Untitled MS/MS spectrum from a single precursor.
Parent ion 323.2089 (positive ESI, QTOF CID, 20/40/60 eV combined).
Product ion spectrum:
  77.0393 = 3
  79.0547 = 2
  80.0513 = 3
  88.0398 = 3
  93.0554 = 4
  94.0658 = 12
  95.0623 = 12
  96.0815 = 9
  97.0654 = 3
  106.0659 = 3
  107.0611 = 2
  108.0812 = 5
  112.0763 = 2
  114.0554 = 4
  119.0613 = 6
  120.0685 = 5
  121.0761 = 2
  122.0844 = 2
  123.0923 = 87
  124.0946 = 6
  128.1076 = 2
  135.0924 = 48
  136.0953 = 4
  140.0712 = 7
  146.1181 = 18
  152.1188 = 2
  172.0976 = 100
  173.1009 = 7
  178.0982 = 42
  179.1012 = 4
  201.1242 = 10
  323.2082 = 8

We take [M+H]+, so the intact neutral weighs 323.2089 - 1.0073 = 322.2016 Da.
Filtering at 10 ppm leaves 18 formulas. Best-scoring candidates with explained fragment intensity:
C9H26N10OS +1.4 ppm, 62%
C16H26N4O3 +3.5 ppm, 91%
C10H27N8O2P +6.7 ppm, 71%
The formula C16H26N4O3 best accounts for the observed fragments, at +3.5 ppm and RDBE 6.
Taking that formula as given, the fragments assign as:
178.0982 C9H12N3O+, loss of C7H15NO2
172.0976 C8H14NO3+, loss of C8H13N3
146.1181 C7H16NO2+, loss of C9H11N3O
135.0924 C8H11N2+, loss of C8H16N2O3
123.0923 C7H11N2+, loss of C9H16N2O3
95.0623 C5H7N2+, loss of C11H20N2O3
94.0658 C6H8N+, loss of C10H19N3O3
Bond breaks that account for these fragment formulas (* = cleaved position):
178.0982 *C(=O)NCc1c(C2CC2)cnn1C
172.0976 *C(=O)N1CC(OC)CC1(C)CO
146.1181 *N1CC(OC)CC1(C)CO
135.0924 *Cc1c(C2CC2)cnn1C
The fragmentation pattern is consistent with C1CC1c1cnn(C)c1CNC(=O)N1CC(OC)CC1(C)CO, formula C16H26N4O3.
Why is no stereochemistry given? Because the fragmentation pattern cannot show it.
